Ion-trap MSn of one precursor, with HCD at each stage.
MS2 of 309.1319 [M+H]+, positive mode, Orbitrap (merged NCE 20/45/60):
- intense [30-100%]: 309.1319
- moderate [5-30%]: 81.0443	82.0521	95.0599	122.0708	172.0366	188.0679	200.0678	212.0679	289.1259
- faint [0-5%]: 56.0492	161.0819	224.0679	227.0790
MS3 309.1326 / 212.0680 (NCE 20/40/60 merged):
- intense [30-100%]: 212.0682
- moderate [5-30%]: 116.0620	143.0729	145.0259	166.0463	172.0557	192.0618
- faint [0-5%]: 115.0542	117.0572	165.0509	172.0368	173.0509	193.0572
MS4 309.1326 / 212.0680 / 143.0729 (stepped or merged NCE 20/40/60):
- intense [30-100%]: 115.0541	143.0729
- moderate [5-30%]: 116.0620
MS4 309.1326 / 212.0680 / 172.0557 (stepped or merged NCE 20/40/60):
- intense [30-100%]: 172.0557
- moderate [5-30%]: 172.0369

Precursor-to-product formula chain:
C15H16F3N4+, minus C4H7N3 gives C11H9F3N+, minus CF3 gives C10H9N+
C15H16F3N4+, minus C4H7N3 gives C11H9F3N+, minus F2H2 gives C11H7FN+
{"formula": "C15H15F3N4", "smiles": "FC(F)(F)c1cccc(N2CCN(c3cnccn3)CC2)c1"}
